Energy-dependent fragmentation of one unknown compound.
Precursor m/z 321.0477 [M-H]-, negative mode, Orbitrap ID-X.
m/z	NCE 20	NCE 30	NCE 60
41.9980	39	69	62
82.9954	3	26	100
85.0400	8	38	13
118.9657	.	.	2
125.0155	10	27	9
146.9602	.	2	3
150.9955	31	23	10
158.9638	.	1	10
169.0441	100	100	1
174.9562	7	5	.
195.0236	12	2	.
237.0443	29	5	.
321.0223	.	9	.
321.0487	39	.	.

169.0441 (C7H9N2OS-) rules the low-energy spectrum, and 82.9954 (C4H3S-) rules the high-energy one.
1. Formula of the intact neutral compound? C15H15ClN2O2S
2. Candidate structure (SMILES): O=C(NCCNC(=O)Cc1ccc(Cl)cc1)c1cccs1
3. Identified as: N-(2-{[(4-chlorophenyl)acetyl]amino}ethyl)thiophene-2-carboxamide
